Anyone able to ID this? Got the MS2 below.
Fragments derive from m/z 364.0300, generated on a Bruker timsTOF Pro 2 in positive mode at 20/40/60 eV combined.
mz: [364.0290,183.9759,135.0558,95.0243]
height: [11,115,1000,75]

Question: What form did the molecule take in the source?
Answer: [M+H]+
Question: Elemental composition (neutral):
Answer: C15H14BrN3O3
Question: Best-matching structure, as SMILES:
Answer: O=C(NC(C(=O)O)c1ccccc1Br)c1cnn(C2CC2)c1
Question: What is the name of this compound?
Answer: 2-(2-bromophenyl)-2-[(1-cyclopropyl-1H-pyrazol-4-yl)formamido]acetic acid
